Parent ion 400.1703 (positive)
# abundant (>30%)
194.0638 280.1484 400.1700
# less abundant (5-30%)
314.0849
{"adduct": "[M+H]+", "formula": "C21H25N3O3S", "rdbe": "11", "smiles": "Cc1nc(C2CCCC2)sc1C(=O)N1CCN(C(=O)c2ccccc2O)CC1", "instrument": "Bruker timsTOF Pro 2", "collision_energy": "20 eV", "ccs": "196.4"}
